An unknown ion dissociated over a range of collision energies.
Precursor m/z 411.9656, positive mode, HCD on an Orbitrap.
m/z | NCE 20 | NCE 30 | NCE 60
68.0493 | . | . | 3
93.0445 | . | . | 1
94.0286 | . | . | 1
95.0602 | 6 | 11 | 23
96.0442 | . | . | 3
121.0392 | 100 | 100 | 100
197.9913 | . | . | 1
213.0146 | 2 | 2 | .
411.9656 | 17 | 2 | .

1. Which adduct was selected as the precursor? [M+H]+
2. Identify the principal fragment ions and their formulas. 121.0392 C6H5N2O+, 95.0602 C5H7N2+
3. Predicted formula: C15H15Br2N3O
4. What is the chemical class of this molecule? Benzenoids > Benzene and substituted derivatives
5. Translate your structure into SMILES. CC(C)c1cc(Br)c(NC(=O)Nc2cccnc2)c(Br)c1
